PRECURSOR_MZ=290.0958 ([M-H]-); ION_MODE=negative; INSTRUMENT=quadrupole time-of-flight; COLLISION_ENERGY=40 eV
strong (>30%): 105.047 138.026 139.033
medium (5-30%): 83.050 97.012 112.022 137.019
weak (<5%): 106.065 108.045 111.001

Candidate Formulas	C16H18ClNO2 (+1.6 ppm), C14H17N3O2S (-3.7 ppm), C6H19ClFN7OS (-4.7 ppm), C11H18FN3O3S (-7.6 ppm); 36 CHNOPSFCl formulas within 10 ppm
Formula	C14H17N3O2S
Fragments	139.033 C6H7N2S-; 138.026 C6H6N2S-; 137.019 C6H5N2S-; 112.022 C5H6NS-; 111.001 C4H3N2S-; 106.065 C7H8N-; 105.047 C6H5N2-
Smiles	Cc1noc(C)c1CCC(=O)Nc1nc2c(s1)CCC2
